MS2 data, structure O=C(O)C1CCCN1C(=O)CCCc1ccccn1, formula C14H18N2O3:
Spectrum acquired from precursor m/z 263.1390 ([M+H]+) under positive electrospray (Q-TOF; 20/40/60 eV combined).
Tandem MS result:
    [78.034,5] [C5H4N+]
    [92.050,24] [C6H6N+]
    [118.066,3] [C8H8N+]
    [120.081,99] [C8H10N+]
    [148.076,100] [C9H10NO+]
    [166.087,3] [C9H12NO2+]
    [263.140,11] [C14H19N2O3+]
CCS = 157.3
